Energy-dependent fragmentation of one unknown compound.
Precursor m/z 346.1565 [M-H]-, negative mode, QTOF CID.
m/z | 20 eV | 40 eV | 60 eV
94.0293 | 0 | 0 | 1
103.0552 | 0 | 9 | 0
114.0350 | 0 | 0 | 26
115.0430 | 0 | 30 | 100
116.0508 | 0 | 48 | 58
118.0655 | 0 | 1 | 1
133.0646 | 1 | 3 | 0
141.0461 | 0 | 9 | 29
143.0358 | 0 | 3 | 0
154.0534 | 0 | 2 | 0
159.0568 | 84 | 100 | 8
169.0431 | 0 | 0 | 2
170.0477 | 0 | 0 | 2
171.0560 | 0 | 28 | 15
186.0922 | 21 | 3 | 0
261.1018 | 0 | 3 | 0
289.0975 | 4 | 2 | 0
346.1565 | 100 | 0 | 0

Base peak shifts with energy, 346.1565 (C21H20N3O2-) first, then 115.0430 (C8H5N-) at the top of the ramp.
Fragments	186.0922 C12H12NO-, 171.0560 C10H7N2O-, 159.0568 C9H7N2O-, 141.0461 C9H5N2-, 116.0508 C8H6N-, 115.0430 C8H5N-, 114.0350 C8H4N-
Formula	C21H21N3O2
Smiles	O=C(NC(Cc1ccccc1)C(=O)NC1CC1)c1ccc2cc[nH]c2c1
